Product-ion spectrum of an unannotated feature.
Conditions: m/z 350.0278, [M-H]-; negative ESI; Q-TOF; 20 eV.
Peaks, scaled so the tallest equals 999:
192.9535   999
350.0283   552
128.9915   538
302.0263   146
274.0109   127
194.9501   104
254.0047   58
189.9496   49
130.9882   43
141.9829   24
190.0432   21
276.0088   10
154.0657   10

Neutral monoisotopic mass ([M-H]-): 350.0278 + 1.0073 = 351.0351 Da
Taking C13H15ClFNO5S from the 116 candidates at 10 ppm (+2.1 ppm error, RDBE 6).
Annotated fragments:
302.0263 C12H13ClNO4S-, loss of CHFO
274.0109 C11H10ClFNO2S-, loss of C2H4O3
254.0047 C11H9ClNO2S-, loss of C2H5FO3
192.9535 C6H3ClFO2S-, loss of C7H11NO3
128.9915 C6H3ClF-, loss of C7H11NO5S
Pieces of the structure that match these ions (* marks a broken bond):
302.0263 *CC1(C(=O)O)CCCN1S(=O)(=O)c1cccc(Cl)c1*
274.0109 *CC1(*)CCCN1S(=O)(=O)c1cccc(Cl)c1F
192.9535 *S(=O)(=O)c1cccc(Cl)c1F
128.9915 *c1cccc(Cl)c1F
Result: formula C13H15ClFNO5S, SMILES OC(=O)C1(COC)CCCN1S(=O)(=O)c1cccc(Cl)c1F
